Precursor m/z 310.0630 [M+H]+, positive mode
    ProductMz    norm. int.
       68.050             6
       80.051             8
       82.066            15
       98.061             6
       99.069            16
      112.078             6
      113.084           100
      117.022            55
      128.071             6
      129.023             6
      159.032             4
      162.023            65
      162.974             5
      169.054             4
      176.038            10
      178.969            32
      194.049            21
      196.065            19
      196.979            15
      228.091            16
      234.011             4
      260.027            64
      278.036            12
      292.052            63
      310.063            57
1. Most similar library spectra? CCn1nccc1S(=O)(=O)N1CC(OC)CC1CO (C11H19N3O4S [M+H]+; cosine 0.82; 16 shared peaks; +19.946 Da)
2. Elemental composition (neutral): C10H16ClN3O4S
3. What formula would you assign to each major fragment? 292.052 C10H15ClN3O3S+, 260.027 C9H11ClN3O2S+, 196.065 C6H14NO4S+, 194.049 C6H12NO4S+, 178.969 C4H4ClN2O2S+, 162.023 C5H8NO3S+, 117.022 C4H6ClN2+, 113.084 C6H11NO+
4. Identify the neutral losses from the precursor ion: H2O (water) to 292.052
5. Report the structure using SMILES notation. COC1CC(CO)N(S(=O)(=O)c2c(Cl)cnn2C)C1
6. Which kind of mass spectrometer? Bruker timsTOF Pro 2
7. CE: 20 eV
8. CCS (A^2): 160.0
